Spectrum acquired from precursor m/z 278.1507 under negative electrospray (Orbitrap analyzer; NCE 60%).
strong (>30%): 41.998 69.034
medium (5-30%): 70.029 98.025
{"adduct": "[M-H]-", "formula": "C14H21N3O3", "diagnostic_ions": "41.998 = cyanate", "groups": "amide; alcohol; pyridine", "smiles": "CN(C)c1ccc(C(=O)NCC2(O)CCOCC2)cn1"}
